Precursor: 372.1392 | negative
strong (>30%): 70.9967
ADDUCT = [M-H]-
FORMULA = C19H23N3O3S
SMILES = CCCCc1nc(C)c(C(=O)Nc2cccc(CN3CCOC3=O)c2)s1
INSTRUMENT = Bruker timsTOF Pro 2
COLLISION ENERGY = 60 eV
CCS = 202.2
